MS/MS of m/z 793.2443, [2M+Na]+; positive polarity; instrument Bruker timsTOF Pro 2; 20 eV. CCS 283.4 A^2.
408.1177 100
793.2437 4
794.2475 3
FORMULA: C19H19N3O6
